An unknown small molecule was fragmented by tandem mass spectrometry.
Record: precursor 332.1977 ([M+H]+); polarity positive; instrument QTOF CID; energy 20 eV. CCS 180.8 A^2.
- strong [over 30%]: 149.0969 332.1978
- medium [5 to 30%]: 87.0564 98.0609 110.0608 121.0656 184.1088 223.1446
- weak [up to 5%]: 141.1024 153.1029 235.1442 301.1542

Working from [M+H]+: M = 332.1977 - 1.0073 = 331.1904 Da.
10 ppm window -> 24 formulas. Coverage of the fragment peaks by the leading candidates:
C11H25N9OS +0.4 ppm, 100%
C18H25N3O3 +2.5 ppm, 100%
C13H26ClN7O +5.1 ppm, 100%
C12H26N7O2P +5.6 ppm, 100%
C11H22FN9O2 +7.2 ppm, 100%
Rather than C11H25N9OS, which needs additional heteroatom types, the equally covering C18H25N3O3 is selected (+2.5 ppm, RDBE 8).
Candidate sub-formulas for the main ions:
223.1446 C12H19N2O2+, loss of C6H7NO
184.1088 C8H14N3O2+, loss of C10H12O
149.0969 C10H13O+, loss of C8H13N3O2
121.0656 C8H9O+, loss of C10H17N3O2
110.0608 C6H8NO+, loss of C12H18N2O2
98.0609 C5H8NO+, loss of C13H18N2O2
87.0564 C3H7N2O+, loss of C15H19NO2
Fragments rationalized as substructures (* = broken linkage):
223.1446 *N(C)C(=O)NC(C)c1cccc(OCC)c1
184.1088 *NC(=O)N(C)Cc1c(C)noc1C
149.0969 *C(C)c1cccc(OCC)c1
121.0656 *c1cccc(OCC)c1
The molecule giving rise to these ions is CCOc1cccc(C(C)NC(=O)N(C)Cc2c(C)noc2C)c1 (C18H25N3O3).
